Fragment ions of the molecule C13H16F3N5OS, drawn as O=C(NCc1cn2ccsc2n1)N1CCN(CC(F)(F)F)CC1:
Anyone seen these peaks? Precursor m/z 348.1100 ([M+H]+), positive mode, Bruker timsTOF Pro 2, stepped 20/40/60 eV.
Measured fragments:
111.0023; 0.12 / 137.0181; 1.00 / 169.0957; 0.10 "C6H12F3N2+" / 180.0239; 0.64 / 348.1102; 0.11 "C13H17F3N5OS+"
CCS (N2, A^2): 179.8
